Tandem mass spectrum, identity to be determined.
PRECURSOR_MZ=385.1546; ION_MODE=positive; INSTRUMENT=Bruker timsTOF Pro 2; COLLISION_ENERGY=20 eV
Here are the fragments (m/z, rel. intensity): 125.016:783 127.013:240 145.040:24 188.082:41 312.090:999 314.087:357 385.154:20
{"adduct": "[M+H]+", "neutral_mass": "384.1465", "precursor_ion": "C19H22ClN6O+", "fragments": "125.016 C7H6Cl+", "formula": "C19H21ClN6O", "rdbe": "12", "groups": "amide, tertiary amine, benzene ring, aryl chloride", "smiles": "CN(C)CCN(Cc1ccc(Cl)cc1)C(=O)c1cccc(-n2cnnn2)c1"}
